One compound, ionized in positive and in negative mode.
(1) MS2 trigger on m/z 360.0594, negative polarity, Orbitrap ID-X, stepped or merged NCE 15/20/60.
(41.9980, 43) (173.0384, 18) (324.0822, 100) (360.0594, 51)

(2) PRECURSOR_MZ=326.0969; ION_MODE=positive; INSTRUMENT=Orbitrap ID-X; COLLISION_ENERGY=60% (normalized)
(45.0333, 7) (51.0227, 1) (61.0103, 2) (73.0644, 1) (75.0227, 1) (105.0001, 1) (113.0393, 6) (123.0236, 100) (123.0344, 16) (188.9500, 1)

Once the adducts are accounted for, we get 325.0900 from 360.0594 as [M+Cl]-; 325.0896 from 326.0969 as [M+H]+.
{"formula": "C14H16FN3O3S", "fragments": "from the [M+H]+ precursor, 123.0236 C7H4FO+; 45.0333 C2H5O+", "smiles": "CCOCCSc1nnc(CNC(=O)c2ccc(F)cc2)o1"}
